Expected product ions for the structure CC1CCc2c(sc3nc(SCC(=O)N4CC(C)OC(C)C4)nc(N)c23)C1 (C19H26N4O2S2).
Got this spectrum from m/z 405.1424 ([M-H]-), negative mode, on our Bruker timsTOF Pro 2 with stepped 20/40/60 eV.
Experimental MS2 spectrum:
174.0125 | 14.8 = C8H4N3S-; 190.0563 | 5.0 = C10H10N2S-; 216.0597 | 100.0 = C11H10N3S-; 262.0474 | 8.6 = C12H12N3S2-; 263.0539 | 4.8; 290.0427 | 27.9 = C13H12N3OS2-; 405.1414 | 85.9 = C19H25N4O2S2-
CCS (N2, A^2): 212.6
